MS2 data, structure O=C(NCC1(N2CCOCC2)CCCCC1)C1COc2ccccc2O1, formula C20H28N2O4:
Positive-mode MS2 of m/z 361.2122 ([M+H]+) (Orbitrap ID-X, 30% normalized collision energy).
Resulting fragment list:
274.1438 : 100; 88.0753 : 86; 192.0653 : 20; 95.0851 : 18; 180.0653 : 13; 361.2123 : 12; 107.0487 : 7; 164.0702 : 6
